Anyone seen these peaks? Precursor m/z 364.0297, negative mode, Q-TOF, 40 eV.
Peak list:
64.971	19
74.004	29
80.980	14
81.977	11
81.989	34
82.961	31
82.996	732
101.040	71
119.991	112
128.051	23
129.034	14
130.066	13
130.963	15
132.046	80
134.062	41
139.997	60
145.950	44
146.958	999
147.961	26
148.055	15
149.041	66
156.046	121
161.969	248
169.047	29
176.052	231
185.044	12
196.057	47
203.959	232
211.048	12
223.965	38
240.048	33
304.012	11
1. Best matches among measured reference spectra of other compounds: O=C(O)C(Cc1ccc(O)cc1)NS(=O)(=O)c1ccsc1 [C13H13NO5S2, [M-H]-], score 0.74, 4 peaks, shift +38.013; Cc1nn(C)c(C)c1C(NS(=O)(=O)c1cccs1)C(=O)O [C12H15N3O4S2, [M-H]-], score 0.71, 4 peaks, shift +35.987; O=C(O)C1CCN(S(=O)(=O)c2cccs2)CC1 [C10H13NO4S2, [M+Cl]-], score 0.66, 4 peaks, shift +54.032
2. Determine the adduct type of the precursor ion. [M-H]-
3. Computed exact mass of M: 365.0367
4. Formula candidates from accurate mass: C14H14F3NO3S2 (+0.7 ppm), C10H10F6N3O3P (+1.6 ppm), C17H14ClFNO3P (-3.9 ppm), C9H12F5N5OS2 (-9.2 ppm); 140 CHNOPSFCl formulas within 10 ppm
5. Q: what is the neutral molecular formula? C14H14F3NO3S2
6. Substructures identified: sulfonamide; benzene ring; thiophene; trifluoromethyl
7. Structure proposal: Cc1ccc(CNS(=O)(=O)c2ccsc2)c(OCC(F)(F)F)c1
